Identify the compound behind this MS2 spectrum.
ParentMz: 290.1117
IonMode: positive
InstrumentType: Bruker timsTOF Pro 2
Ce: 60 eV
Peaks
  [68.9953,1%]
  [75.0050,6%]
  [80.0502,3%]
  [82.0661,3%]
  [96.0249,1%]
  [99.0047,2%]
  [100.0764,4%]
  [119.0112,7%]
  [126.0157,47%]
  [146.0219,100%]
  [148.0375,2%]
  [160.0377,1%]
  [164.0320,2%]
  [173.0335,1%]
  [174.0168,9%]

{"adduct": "[M+H]+", "neutral_mass": "289.1038", "fragments": "174.0168 C7H3F3NO+; 146.0219 C6H3F3N+; 100.0764 C5H10NO+", "formula": "C12H14F3N3O2", "groups": "amide; secondary amine; pyridine; morpholine; trifluoromethyl", "smiles": "O=C(NCC1CNCCO1)c1cncc(C(F)(F)F)c1"}
